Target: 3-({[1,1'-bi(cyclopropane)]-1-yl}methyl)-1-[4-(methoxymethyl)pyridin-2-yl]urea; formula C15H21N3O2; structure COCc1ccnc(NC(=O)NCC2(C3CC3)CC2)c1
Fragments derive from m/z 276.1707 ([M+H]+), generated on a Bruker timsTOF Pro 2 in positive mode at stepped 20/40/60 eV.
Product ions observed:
108.069 37 C6H8N2+
112.113 30 C7H14N+
122.060 18 C7H8NO+
134.048 11 C7H6N2O+
139.087 40 C7H11N2O+
165.067 100 C8H9N2O2+
182.093 25 C8H12N3O2+
276.171 15 C15H22N3O2+
Collision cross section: 171.1
